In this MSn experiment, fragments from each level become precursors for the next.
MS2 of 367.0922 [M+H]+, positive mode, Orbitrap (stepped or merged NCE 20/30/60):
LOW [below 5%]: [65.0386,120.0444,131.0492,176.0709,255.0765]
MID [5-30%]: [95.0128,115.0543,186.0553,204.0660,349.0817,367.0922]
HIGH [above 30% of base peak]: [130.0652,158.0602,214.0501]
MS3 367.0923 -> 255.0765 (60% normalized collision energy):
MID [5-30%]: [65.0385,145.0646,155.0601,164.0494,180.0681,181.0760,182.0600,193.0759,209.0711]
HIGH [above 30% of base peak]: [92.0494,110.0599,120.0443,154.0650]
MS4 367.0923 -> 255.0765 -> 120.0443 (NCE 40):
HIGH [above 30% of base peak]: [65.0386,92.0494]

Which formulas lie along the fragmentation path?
C19H15N2O6+ -(C5H4O3)-> C14H11N2O3+ -(C7H5NO2)-> C7H6NO+
Question: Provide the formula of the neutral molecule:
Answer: C19H14N2O6
Question: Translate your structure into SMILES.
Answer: O=C(Nc1ccc(O)c(C(=O)O)c1)c1cccc(NC(=O)c2ccco2)c1
